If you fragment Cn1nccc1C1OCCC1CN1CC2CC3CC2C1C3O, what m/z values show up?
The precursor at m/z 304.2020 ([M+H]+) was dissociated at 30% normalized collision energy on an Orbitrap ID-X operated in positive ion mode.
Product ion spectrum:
#m/z (Th)	I(rel) (%)	assignment
135.0915	3.0	C8H11N2+
136.1119	2.9	C9H14N+
140.1068	9.5	C8H14NO+
152.1068	82.2	C9H14NO+
165.1021	100.0	C9H13N2O+
216.1495	2.6	C13H18N3+
286.1912	2.3	C17H24N3O+
304.2017	9.4	C17H26N3O2+
